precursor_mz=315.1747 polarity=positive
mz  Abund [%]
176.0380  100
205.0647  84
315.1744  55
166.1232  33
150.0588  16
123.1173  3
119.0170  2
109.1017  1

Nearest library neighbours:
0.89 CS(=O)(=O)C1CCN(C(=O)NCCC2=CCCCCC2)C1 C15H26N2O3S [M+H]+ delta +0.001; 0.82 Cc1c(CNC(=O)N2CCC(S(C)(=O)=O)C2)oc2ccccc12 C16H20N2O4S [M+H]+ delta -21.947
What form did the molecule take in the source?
[M+H]+
Formula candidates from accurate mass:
C15H26N2O3S (+3.2 ppm), C11H26N2O8 (-4.7 ppm), C18H22F4 (+5.3 ppm); 32 CHNOPSFCl formulas within 10 ppm
Determine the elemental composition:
C15H26N2O3S
Which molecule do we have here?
1-[2-(cyclopent-1-en-1-yl)-2-methylpropyl]-3-(1,1-dioxo-1lambda6-thiolan-3-yl)-3-methylurea
Give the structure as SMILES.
CN(C(=O)NCC(C)(C)C1=CCCC1)C1CCS(=O)(=O)C1
MS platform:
Bruker timsTOF Pro 2
CE:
20 eV
CCS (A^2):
172.4
